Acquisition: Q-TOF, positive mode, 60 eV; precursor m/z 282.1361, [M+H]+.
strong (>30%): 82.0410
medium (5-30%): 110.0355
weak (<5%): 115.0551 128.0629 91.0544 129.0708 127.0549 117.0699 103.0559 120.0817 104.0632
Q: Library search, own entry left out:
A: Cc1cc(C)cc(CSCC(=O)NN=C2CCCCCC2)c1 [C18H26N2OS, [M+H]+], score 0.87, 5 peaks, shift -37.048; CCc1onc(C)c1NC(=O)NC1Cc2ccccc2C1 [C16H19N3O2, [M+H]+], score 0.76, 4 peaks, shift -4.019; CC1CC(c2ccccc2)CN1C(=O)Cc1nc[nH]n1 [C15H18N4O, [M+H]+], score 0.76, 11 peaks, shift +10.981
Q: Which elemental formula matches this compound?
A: C15H15N5O
Q: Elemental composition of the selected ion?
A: C15H16N5O+
Q: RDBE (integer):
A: 11
Q: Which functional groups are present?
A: amide, nitrile, benzene ring, pyrrolidine
Q: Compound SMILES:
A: O=C(Cc1nc[nH]n1)N1CC(C#N)C(c2ccccc2)C1
